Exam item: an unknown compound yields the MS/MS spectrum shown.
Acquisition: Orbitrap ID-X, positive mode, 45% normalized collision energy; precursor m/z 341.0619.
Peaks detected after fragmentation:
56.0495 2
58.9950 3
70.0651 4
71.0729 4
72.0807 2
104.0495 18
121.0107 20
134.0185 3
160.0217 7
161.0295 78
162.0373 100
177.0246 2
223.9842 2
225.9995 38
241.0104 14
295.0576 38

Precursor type [M+H]+; M(neutral) = 341.0619 - 1.0073 = 340.0546 Da.
At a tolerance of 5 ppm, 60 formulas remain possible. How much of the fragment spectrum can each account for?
C15H9FN6OS +1.1 ppm, 88%
C11H12ClF3N4O3 -1.1 ppm, 91%
C14H16N2O4S2 -1.5 ppm, 99%
C8H15F3N2O7S -1.7 ppm, 88%
C12H10F2N6O2S -2.3 ppm, 99%
Tied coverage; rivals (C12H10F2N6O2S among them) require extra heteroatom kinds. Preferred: C14H16N2O4S2, -1.5 ppm, RDBE 8.
MS2 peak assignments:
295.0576 C13H15N2O2S2+, loss of formic acid (or H2O + CO) (CH2O2)
241.0104 C9H9N2O2S2+, loss of C5H8O2
225.9995 C9H8NO2S2+, loss of C5H9NO2
162.0373 C9H8NS+, loss of C5H9NO4S
161.0295 C9H7NS+, loss of C5H10NO4S
160.0217 C9H6NS+, loss of C5H11NO4S
70.0651 C4H8N+, loss of C10H9NO4S2
Substructure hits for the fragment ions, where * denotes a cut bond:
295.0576 *C(NS(=O)(=O)c1cnc(-c2ccccc2)s1)C(C)C
241.0104 *NS(=O)(=O)c1cnc(-c2ccccc2)s1
225.9995 *S(=O)(=O)c1cnc(-c2ccccc2)s1
162.0373 *c1cnc(-c2ccccc2)s1
Formula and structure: C14H16N2O4S2; O=S(=O)(NC(C(=O)O)C(C)C)c1cnc(-c2ccccc2)s1
